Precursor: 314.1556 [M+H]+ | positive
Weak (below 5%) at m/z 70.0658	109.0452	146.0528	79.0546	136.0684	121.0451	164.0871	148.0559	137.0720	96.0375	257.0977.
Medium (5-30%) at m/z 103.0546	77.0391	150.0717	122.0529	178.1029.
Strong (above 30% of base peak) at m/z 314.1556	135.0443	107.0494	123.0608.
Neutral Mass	313.1478
Formula	C19H20FNO2
Precursor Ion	C19H21FNO2+
Fragments	178.1029 C11H13FN+, 150.0717 C9H9FN+, 135.0443 C8H7O2+, 123.0608 C8H8F+, 122.0529 C8H7F+, 107.0494 C7H7O+, 103.0546 C8H7+, 77.0391 C6H5+
Diagnostic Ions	109.0452 = fluorobenzyl, 77.0391 = phenyl
Name	4-({cyclopropyl[2-(4-fluorophenyl)ethyl]amino}methyl)benzoic acid
Smiles	C1CC1N(CCc1ccc(F)cc1)Cc1ccc(C(=O)O)cc1
Instrument	Bruker timsTOF Pro 2
Collision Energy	20/40/60 eV combined
Ccs	172.5
